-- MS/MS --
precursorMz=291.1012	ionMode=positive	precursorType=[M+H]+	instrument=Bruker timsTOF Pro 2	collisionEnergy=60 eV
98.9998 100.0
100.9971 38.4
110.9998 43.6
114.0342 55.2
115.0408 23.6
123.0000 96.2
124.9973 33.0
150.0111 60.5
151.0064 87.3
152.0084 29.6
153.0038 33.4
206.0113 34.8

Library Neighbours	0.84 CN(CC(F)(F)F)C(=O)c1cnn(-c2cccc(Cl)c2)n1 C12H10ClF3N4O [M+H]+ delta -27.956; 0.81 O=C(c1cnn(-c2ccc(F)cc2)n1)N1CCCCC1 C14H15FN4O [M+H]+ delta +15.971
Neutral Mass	290.0934
Formula	C14H15ClN4O
Fragments	206.0113 C9H5ClN3O+; 110.9998 C6H4Cl+
Groups	amide; benzene ring; aryl chloride
Name	2-(4-chlorophenyl)-N-(1-methylcyclobutyl)-2H-1,2,3-triazole-4-carboxamide
Smiles	CC1(NC(=O)c2cnn(-c3ccc(Cl)cc3)n2)CCC1
